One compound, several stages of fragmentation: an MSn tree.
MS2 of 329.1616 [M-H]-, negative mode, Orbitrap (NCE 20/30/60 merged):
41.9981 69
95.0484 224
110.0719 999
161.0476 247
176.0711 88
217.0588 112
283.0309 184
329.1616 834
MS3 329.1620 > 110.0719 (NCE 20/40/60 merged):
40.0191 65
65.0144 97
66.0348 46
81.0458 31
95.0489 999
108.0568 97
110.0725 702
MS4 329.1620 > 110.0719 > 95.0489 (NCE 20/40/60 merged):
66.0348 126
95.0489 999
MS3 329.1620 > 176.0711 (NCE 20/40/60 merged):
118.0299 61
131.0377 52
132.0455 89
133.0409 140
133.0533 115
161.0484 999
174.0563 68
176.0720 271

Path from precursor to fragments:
C17H21N4O3- -(C12H13NO3)-> C5H8N3- -(CH3)-> C4H5N3-
C17H21N4O3- -(C7H11N3O)-> C10H10NO2-
formula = C17H22N4O3
smiles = COc1cc2c(cc1OC)CN(C(=O)Nc1cc(C)nn1C)CC2
